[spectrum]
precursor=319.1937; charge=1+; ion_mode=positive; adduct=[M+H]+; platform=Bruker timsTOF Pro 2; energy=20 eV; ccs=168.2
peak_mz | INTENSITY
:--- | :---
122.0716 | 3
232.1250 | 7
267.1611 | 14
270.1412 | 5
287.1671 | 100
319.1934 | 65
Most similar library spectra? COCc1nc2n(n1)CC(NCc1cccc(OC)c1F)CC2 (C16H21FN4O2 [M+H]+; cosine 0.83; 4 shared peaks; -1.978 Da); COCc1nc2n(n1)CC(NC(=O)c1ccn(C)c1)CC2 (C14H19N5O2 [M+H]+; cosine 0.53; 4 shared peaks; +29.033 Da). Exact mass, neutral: 318.1856. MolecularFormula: C17H23FN4O. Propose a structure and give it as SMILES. COCc1nc2n(n1)CC(NCC(C)c1ccc(F)cc1)CC2.
